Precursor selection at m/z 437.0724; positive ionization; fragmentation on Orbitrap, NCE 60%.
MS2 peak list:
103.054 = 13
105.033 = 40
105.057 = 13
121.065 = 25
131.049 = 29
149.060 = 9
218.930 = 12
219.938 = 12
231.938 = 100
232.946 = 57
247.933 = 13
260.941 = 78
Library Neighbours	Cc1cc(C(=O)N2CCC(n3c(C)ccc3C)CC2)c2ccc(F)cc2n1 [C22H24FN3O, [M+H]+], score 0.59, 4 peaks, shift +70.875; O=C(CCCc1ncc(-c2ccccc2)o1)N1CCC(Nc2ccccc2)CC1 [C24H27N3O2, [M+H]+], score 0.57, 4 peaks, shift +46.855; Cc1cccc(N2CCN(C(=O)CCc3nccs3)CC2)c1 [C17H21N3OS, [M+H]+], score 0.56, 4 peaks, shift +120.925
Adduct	[M+H]+
Formula	C19H21IN2O2
Fragments	260.941 C8H6IO2+; 232.946 C7H6IO+; 231.938 C7H5IO+
Name	(2-ethoxy-6-iodo-4-{[(2-phenylethyl)amino]methyl}phenoxy)acetonitrile
Smiles	C(CNCc1cc(I)c(OCC#N)c(OCC)c1)c1ccccc1
